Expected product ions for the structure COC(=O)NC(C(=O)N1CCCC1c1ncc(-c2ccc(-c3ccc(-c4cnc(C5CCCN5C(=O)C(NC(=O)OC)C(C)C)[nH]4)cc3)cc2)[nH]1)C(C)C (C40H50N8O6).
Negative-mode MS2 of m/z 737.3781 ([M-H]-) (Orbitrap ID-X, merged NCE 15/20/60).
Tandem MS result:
m/z 98.0119 intensiteit 14 / m/z 141.0665 intensiteit 100 C6H9N2O2- / m/z 389.1756 intensiteit 13 / m/z 673.3231 intensiteit 26 C38H41N8O4- / m/z 705.3501 intensiteit 60 C39H45N8O5-
